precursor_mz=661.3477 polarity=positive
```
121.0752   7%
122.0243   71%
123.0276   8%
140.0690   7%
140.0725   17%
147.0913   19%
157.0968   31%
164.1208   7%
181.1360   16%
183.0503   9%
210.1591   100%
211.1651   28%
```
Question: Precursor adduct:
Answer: [2M+H]+
Question: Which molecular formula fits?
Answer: C17H22N4O3
Question: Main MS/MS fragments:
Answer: 181.1360 C10H17N2O+; 164.1208 C9H14N3+; 140.0725 C7H10NO2+; 122.0243 C6H4NO2+
Question: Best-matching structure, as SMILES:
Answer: CCOCC1CN(C(=O)c2ccc(O)nc2)CC1c1cnn(C)c1
Question: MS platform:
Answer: Bruker timsTOF Pro 2
Question: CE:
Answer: 60 eV
Question: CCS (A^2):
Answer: 265.4
